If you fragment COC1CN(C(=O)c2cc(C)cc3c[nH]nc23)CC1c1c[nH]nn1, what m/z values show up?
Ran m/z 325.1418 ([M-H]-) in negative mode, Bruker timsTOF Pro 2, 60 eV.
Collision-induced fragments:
+ [up to 5%]: 123.042 196.064 184.051 [C10H6N3O-] 105.046 [C6H5N2-] 107.060 [C6H7N2-] 118.039 [C6H4N3-]
++ [5 to 30%]: 156.056 [C9H6N3-] 129.046 [C8H5N2-] 80.050 [C5H6N-] 94.040 [C4H4N3-]
+++ [over 30%]: 131.061 [C8H7N2-] 130.053 [C8H6N2-]
Ion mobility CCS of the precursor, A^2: 190.4
